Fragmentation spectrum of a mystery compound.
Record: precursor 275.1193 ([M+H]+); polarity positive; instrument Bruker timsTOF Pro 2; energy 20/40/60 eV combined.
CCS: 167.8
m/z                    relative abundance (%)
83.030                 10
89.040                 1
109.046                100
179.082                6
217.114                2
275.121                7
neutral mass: 274.1118
precursor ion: C15H16FN2O2+
fragments: 179.082 C9H11N2O2+, 109.046 C7H6F+
diagnostic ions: 109.046 = fluorobenzyl
formula: C15H15FN2O2
rdbe: 9
groups: amide; alcohol; aniline nitrogen; benzene ring; aryl fluoride
smiles: c1cc(CNc2cccc(NC(=O)CO)c2)ccc1F
